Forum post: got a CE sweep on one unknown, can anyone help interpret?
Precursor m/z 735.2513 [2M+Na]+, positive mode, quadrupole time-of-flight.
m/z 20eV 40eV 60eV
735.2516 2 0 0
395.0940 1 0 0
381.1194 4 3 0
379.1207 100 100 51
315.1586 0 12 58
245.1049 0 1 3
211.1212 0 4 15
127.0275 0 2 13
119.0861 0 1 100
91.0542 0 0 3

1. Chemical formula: C18H20N4O2S
2. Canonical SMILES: CCn1c(-c2ccccn2)nnc1S(=O)(=O)Cc1cc(C)cc(C)c1
